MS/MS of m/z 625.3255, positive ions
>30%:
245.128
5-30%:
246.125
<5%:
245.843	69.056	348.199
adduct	[2M+H]+
neutral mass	312.1586
formula	C17H20N4O2
smiles	CC(=O)N1CCc2cc(C(=O)NCCCn3ccnc3)ccc21
name	1-acetyl-N-[3-(1H-imidazol-1-yl)propyl]-2,3-dihydro-1H-indole-5-carboxamide
instrument	Bruker timsTOF Pro 2
collision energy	40 eV
ccs	228.4
